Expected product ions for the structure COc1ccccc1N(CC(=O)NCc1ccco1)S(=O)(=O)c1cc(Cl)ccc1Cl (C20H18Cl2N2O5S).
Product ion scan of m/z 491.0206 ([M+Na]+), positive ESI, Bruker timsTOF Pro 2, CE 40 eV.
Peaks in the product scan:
> 158.058 100
> 267.076 6
> 282.096 9
> 282.103 3
Collision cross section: 204.7
